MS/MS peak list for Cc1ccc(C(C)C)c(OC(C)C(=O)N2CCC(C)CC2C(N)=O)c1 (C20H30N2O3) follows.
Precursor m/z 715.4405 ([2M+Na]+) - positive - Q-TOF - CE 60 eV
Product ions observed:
148.0738 (I=13) 163.0844 (I=100) 165.0996 (I=37) 176.1038 (I=18)
219.1101 (I=20) 351.2046 (I=14)
